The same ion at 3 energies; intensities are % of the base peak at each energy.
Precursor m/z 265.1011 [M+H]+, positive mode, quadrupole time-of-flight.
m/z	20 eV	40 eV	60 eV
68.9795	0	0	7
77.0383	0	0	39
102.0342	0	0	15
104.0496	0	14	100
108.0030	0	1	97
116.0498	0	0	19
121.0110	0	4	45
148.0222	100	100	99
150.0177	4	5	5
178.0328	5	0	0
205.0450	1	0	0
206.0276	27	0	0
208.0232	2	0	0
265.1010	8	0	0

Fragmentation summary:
206.0276 C10H8NO2S+, 148.0222 C8H6NS+, 77.0383 C6H5+
Formula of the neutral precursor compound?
C13H16N2O2S
Annotation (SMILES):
CC(C)NC(=O)COCc1nc2ccccc2s1
